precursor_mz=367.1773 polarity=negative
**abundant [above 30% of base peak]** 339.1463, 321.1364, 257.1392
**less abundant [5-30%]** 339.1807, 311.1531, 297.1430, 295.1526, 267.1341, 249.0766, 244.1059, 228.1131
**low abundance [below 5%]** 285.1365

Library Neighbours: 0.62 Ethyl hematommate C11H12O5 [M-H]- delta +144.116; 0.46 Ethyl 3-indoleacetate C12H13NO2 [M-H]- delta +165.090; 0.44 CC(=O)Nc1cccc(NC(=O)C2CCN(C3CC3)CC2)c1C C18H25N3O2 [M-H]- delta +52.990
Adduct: [M-H]-
Candidate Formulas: C20H24N4O3 (-0.7 ppm), C13H30ClN6O2P (-2.9 ppm), C11H29N8O2PS (-7.1 ppm); 59 CHNOPSFCl formulas within 10 ppm
Formula: C20H24N4O3
Smiles: NC(=O)c1ccc(NC(=O)c2coc(C3CCC3)n2)cc1N1CCCCC1
Instrument: Bruker timsTOF Pro 2
Collision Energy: 40 eV
Ccs: 215.9
